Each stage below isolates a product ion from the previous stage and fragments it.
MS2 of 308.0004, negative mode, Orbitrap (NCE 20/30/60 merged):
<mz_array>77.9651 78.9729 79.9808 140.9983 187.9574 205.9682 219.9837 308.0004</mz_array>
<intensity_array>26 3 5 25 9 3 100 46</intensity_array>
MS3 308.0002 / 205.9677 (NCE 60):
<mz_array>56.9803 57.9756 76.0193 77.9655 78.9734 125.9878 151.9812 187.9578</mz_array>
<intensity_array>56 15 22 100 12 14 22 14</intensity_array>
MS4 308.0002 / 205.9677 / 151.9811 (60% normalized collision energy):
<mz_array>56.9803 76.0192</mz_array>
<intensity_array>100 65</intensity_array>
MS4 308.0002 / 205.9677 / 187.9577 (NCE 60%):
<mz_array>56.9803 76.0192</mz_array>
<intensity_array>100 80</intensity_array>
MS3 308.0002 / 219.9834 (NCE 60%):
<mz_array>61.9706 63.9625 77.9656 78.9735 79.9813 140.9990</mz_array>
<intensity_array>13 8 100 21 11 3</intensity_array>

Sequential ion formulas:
C10H11ClNO6S-, minus C4H6O3 gives C6H5ClNO3S-, minus ClH3O gives C6H2NO2S-
C10H11ClNO6S-, minus C4H6O3 gives C6H5ClNO3S-, minus H2O gives C6H3ClNO2S-
C10H11ClNO6S-, minus C3H4O3 gives C7H7ClNO3S-
adduct	[M-H]-
formula	C10H12ClNO6S
smiles	COc1cc(Cl)ccc1S(=O)(=O)NCC(O)C(=O)O
